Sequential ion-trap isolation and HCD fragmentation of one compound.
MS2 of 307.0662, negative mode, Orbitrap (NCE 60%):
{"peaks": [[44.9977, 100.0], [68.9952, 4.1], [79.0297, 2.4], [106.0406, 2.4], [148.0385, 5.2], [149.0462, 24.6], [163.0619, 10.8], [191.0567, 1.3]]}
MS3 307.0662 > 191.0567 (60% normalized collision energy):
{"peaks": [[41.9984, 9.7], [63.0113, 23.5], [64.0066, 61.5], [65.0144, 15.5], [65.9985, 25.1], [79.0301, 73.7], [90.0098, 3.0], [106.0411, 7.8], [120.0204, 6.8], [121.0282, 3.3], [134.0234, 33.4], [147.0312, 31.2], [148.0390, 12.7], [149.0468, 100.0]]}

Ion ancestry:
C10H10F3N4O4- -(C2H3F3O2)-> C8H7N4O2-
{"adduct": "[M+HCOO]-", "formula": "C9H9F3N4O2", "smiles": "Cn1ncc2c(=O)n(CC(O)C(F)(F)F)cnc21"}
